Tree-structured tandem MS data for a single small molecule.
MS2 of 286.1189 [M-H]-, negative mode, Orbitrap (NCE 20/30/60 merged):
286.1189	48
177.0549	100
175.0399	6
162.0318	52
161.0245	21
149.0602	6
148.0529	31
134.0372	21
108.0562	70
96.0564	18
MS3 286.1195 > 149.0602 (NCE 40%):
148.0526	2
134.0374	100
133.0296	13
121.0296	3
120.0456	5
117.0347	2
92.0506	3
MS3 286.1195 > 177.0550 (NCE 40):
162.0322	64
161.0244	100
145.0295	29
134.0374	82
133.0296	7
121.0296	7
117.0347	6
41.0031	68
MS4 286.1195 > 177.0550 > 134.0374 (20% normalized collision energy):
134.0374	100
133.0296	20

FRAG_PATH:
C15H16N3O3- -(C6H7N3O)-> C9H9O2-
C15H16N3O3- -(C5H7N3)-> C10H9O3- -(C2H3O)-> C8H6O2-
Q: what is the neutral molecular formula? C15H17N3O3
Structure, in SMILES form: COc1ccc2c(c1)CC(C(=O)Nc1cc(C)[nH]n1)CO2
